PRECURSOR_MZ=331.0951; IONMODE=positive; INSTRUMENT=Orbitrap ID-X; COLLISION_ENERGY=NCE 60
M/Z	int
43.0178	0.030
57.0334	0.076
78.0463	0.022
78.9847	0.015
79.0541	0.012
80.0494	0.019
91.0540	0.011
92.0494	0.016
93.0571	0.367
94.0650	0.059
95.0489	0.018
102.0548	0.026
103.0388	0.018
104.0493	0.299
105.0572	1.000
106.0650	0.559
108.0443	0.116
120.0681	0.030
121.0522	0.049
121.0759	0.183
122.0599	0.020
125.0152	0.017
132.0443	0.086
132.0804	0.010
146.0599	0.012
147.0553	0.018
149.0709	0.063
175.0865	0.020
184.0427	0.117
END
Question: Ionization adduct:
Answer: [M+H]+
Question: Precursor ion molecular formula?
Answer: C13H19N2O6S+
Question: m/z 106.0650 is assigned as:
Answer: C7H8N+
Question: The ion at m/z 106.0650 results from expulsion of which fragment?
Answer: C6H11NO6S
Question: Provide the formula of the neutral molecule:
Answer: C13H18N2O6S
Question: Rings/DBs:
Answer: 6
Question: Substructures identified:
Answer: carboxylic acid, amide, methoxy, aniline nitrogen, sulfonamide, benzene ring
Question: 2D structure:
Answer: COC(C)(C(=O)O)C(=O)NCc1ccccc1NS(C)(=O)=O
